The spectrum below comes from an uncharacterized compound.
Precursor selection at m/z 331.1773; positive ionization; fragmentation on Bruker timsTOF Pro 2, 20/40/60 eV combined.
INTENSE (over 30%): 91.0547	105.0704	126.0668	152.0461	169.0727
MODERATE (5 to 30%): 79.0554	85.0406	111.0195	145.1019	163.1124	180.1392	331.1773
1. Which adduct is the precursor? [M+H]+
2. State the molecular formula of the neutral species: C17H22N4O3
3. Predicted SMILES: COc1cc(NC(=O)NC(c2ccccc2)C(C)(C)CO)ncn1
